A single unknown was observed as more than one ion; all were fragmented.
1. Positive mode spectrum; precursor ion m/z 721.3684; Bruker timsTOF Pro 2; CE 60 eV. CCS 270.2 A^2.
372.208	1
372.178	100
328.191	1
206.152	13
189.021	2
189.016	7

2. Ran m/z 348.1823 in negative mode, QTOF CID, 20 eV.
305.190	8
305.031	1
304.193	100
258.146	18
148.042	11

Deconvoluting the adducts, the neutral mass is 349.1896 from 721.3684 as [2M+Na]+, 349.1896 from 348.1823 as [M-H]-.
1. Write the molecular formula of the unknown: C19H27NO5
2. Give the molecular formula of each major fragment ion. from the [2M+Na]+ precursor, 372.178 C19H27NNaO5+; 206.152 C11H21NNaO+; 189.016 C8H6NaO4+
3. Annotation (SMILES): CCOC1CC(NC(=O)c2c(C)coc2CC(=O)O)C12CCCCC2
